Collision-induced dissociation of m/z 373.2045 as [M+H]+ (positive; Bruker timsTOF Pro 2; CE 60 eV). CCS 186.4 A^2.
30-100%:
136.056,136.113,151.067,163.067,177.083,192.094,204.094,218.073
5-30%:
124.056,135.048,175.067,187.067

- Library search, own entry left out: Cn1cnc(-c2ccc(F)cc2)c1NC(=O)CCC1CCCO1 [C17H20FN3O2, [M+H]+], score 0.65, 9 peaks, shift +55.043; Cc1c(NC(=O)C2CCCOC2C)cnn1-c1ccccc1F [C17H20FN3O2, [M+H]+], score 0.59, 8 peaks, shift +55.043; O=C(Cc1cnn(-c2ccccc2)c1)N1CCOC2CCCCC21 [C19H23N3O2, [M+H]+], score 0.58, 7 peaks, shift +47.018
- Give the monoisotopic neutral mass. 372.1962
- Identify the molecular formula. C20H25FN4O2
- Compound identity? N-[1-(4-fluorophenyl)-3-methyl-1H-pyrazol-5-yl]-2-{4-hydroxy-1-azaspiro[4.4]nonan-1-yl}acetamide
- Elucidated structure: Cc1cc(NC(=O)CN2CCC(O)C23CCCC3)n(-c2ccc(F)cc2)n1
